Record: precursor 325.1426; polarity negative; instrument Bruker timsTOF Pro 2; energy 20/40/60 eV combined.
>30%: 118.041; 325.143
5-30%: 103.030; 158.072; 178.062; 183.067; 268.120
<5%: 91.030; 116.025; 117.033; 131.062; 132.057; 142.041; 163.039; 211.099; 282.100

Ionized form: [M-H]-
Which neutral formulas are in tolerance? C21H23FS (-1.8 ppm), C16H18N6O2 (+2.3 ppm), C18H24F2OS (-5.3 ppm), C13H28ClN2O3P (-8.4 ppm); 48 CHNOPSFCl formulas within 10 ppm
Molecular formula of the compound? C16H18N6O2
Which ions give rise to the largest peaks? 268.120 C14H14N5O-; 178.062 C8H8N3O2-; 158.072 C9H8N3-; 118.041 C6H4N3-; 103.030 C6H3N2-
Structure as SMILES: Cn1c(N2CCC(Nc3ccc(C#N)nc3)C2)cc(=O)n(C)c1=O
